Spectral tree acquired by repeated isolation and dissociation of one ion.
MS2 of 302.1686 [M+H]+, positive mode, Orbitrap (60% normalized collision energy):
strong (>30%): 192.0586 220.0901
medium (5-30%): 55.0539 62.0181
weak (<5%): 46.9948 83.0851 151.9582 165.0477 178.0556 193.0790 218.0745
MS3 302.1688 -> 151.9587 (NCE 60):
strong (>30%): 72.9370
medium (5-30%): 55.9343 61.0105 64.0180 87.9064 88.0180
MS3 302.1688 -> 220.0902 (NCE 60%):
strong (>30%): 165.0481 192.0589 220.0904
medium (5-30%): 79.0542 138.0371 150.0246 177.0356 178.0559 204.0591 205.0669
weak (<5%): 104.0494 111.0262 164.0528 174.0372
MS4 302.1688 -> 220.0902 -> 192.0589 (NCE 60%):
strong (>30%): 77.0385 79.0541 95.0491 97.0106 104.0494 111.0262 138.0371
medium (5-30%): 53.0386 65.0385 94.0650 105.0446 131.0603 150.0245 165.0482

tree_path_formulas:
C17H24N3S+ -(C6H10)-> C11H14N3S+ -(C2H4)-> C9H10N3S+
Based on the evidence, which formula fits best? C17H23N3S. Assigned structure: CN(c1ncnc2sc3c(c12)CCCC3)C1CCCCC1. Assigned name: GNF-Pf-4654.
